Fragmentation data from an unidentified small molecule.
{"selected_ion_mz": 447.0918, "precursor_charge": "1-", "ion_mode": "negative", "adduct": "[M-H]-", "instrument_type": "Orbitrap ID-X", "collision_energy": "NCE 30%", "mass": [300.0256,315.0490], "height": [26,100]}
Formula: C21H20O11
Name: Quercetin 3-methyl ether 3'-xyloside
Smiles: C1(O)C(Oc2cc(-c3oc4cc(O)cc(O)c4c(=O)c3OC)ccc2O)OCC(O)C1O
Reported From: Nymphaea alba, Dacrycarpus dacrydioides
